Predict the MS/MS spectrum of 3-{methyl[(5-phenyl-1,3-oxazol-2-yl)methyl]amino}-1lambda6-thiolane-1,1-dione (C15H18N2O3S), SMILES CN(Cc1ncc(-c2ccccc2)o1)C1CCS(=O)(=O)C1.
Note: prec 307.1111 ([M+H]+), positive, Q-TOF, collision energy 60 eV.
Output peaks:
77.0395 25
103.0550 100
105.0347 28
162.0574 3
Collision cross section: 171.1
